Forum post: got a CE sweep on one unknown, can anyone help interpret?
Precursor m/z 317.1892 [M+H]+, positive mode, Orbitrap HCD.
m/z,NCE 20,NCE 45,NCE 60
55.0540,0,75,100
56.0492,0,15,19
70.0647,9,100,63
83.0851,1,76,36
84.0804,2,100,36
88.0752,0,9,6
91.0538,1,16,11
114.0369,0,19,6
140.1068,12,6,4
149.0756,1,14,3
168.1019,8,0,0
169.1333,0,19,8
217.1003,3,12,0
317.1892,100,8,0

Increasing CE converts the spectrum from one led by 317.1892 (C15H29N2O3S+) to one led by 55.0540 (C4H7+).
- Fragment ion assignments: 217.1003 C9H17N2O2S+; 169.1333 C9H17N2O+; 140.1068 C8H14NO+; 114.0369 C5H8NS+; 91.0538 C7H7+; 84.0804 C5H10N+; 83.0851 C6H11+; 70.0647 C4H8N+
- What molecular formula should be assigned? C15H28N2O3S
- What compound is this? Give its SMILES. O=S(=O)(C1CCCCC1)N1CCC(N2CCOCC2)CC1
